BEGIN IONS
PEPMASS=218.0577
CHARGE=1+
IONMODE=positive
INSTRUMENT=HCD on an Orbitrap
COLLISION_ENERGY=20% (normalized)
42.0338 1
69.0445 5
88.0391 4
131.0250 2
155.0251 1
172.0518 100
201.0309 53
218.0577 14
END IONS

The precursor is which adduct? [M+H]+
Neutral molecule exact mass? 217.0499
Possible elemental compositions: C8H12NO4P (+0.1 ppm), C9H12ClNO3 (-0.7 ppm), C7H8FN3O4 (+2.5 ppm), C10H7F4N (-4.8 ppm); 8 CHNOPSFCl formulas within 5 ppm
Determine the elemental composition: C7H8FN3O4
Q: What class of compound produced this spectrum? Organic acids and derivatives > Carboxylic acids and derivatives > Amino acids, peptides, and analogues
Tentative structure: O=C(O)C(N)Cn1cc(F)c(=O)[nH]c1=O
Name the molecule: (S)-(-)-5-fluorowillardiine
